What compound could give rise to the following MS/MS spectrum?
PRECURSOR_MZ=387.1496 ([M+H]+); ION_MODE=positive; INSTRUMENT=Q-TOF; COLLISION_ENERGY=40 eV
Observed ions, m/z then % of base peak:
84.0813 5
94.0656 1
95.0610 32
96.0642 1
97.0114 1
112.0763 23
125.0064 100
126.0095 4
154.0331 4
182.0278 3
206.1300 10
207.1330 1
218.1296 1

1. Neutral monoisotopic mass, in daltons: 386.1413
2. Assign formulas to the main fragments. 206.1300 C11H16N3O+; 154.0331 C7H8NOS+; 125.0064 C6H5OS+; 112.0763 C6H10NO+; 95.0610 C5H7N2+; 84.0813 C5H10N+
3. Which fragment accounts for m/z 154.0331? C7H8NOS+
4. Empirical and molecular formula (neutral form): C19H22N4O3S
5. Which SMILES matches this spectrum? Cc1ccc(C(=O)NCC(=O)N2CCC(C(=O)Nc3ccncc3)CC2)s1
